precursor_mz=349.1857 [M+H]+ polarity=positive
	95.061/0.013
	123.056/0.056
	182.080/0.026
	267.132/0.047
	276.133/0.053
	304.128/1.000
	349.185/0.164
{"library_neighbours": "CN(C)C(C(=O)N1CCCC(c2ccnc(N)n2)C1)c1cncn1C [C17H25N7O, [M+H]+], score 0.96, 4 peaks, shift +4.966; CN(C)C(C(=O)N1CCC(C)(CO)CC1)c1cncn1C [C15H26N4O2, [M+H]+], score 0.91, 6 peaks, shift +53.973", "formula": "C15H23F3N4O2", "groups": "amide, alcohol, tertiary amine, piperidine, imidazole, trifluoromethyl", "smiles": "CN(C)C(C(=O)N1CCC(CO)(C(F)(F)F)CC1)c1cncn1C", "instrument": "Bruker timsTOF Pro 2", "collision_energy": "20 eV", "ccs": "175.8"}
